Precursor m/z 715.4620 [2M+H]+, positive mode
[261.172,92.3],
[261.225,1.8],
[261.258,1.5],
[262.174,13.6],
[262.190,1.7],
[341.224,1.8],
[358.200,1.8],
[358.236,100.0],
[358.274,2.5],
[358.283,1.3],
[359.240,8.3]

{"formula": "C18H27N7O", "groups": "alcohol; piperidine; pyrimidine", "smiles": "Cn1cnnc1CC1(O)CCCN(c2ccnc(N3CCCCC3)n2)C1", "name": "3-[(4-methyl-4H-1,2,4-triazol-3-yl)methyl]-1-[2-(piperidin-1-yl)pyrimidin-4-yl]piperidin-3-ol", "instrument": "Bruker timsTOF Pro 2", "collision_energy": "60 eV", "ccs": "259.3"}
